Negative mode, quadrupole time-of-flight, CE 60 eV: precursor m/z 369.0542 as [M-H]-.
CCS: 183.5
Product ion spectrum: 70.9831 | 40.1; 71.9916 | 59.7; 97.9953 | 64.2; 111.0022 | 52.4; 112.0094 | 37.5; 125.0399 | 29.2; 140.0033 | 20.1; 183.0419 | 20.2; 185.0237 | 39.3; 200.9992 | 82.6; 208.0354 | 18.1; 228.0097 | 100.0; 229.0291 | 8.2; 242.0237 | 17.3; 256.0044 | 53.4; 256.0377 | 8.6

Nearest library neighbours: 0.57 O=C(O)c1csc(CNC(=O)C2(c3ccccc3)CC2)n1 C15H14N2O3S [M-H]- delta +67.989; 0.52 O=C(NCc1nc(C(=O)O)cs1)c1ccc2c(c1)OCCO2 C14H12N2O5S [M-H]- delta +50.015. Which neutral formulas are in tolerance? C12H17Cl2FN4O4 (+1.0 ppm), C16H13F3N2O3S (+4.3 ppm), C13H18Cl2F2N4S (+4.7 ppm), C27H8F2 (+5.6 ppm), C10H18F4N2O4S2 (-7.9 ppm); 174 CHNOPSFCl formulas within 10 ppm. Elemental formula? C16H13F3N2O3S. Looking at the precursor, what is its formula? C16H12F3N2O3S-. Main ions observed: 183.0419 C10H6F3-; 125.0399 C10H5-; 111.0022 C4H3N2S-. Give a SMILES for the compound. O=C(O)c1csc(CNC(=O)C2(c3cccc(C(F)(F)F)c3)CC2)n1. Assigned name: 2-[({1-[3-(trifluoromethyl)phenyl]cyclopropyl}formamido)methyl]-1,3-thiazole-4-carboxylic acid.
